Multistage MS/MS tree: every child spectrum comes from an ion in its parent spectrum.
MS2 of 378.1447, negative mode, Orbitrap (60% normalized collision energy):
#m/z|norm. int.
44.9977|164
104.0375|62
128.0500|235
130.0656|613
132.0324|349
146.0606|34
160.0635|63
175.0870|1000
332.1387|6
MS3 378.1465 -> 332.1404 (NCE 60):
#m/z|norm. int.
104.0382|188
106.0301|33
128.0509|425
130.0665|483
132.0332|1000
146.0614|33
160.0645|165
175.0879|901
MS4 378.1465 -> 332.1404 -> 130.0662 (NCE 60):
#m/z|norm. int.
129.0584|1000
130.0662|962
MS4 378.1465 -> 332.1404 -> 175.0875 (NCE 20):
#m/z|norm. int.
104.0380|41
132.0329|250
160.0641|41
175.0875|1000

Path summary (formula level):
C21H20N3O4- -(CH2O2)-> C20H18N3O2- -(C11H10N2O2)-> C9H8N-
C21H20N3O4- -(CH2O2)-> C20H18N3O2- -(C10H7NO)-> C10H11N2O-
ADDUCT	[M+HCOO]-
FORMULA	C20H19N3O2
SMILES	c1(C(C)C)nc2cc(NC(=O)Cc3c[nH]c4ccccc34)ccc2o1
